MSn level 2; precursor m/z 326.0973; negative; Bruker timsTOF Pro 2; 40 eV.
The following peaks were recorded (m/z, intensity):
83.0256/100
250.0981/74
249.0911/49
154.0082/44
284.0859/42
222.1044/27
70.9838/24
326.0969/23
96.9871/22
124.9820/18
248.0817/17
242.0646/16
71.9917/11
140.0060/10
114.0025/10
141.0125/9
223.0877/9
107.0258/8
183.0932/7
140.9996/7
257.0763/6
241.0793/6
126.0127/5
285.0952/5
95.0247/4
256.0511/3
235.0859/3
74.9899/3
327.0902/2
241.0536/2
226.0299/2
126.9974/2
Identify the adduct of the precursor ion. [M-H]-. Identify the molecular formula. C17H17N3O2S. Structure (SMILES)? CC(=O)Nc1nc(C(=O)N2CC=C(c3ccccc3)CC2)cs1.
